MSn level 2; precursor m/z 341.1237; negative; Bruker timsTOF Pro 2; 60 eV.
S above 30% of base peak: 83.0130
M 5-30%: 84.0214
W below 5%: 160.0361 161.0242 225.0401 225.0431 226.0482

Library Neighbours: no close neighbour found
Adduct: [M-H]-
Candidate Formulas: C15H17F3N4O2 (+1.8 ppm), C18H16F2N4O (+5.1 ppm), C13H25F2N2O2PS (-9.5 ppm); 68 CHNOPSFCl formulas within 10 ppm
Formula: C15H17F3N4O2
Smiles: CC(C)(C)n1ncn(CC(=O)Nc2ccc(C(F)(F)F)cc2)c1=O
